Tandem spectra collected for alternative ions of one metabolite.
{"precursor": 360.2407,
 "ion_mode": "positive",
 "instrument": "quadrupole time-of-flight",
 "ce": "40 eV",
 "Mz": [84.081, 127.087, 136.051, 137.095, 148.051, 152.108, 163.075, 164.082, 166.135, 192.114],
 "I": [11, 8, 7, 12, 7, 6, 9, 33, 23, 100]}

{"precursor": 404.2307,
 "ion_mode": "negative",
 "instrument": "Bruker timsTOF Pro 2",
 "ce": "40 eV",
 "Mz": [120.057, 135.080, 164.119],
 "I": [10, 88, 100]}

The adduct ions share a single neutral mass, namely 359.2334 from 360.2407 as [M+H]+, 359.2325 from 404.2307 as [M+HCOO]-.
1. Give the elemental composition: C19H29N5O2
2. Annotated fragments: from the [M+H]+ precursor, 192.114 C10H14N3O+; 166.135 C9H16N3+; 164.082 C8H10N3O+; 137.095 C9H13O+; 84.081 C5H10N+
3. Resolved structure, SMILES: C(=O)(C1CC1)N1CCC(NC(=O)Nc2ccc(N(CC)CC)nc2)CC1
4. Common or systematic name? 1-(1-cyclopropanecarbonylpiperidin-4-yl)-3-[6-(diethylamino)pyridin-3-yl]urea
